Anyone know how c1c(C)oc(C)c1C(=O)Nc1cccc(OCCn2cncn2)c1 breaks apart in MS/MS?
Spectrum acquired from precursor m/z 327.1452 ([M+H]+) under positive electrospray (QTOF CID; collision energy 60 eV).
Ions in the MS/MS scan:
S (>30%): m/z 81.0336 [C5H5O+] 123.0446 [C7H7O2+]
M (5-30%): m/z 95.0494 [C6H7O+]
W (<5%): m/z 70.0399 [C2H4N3+]
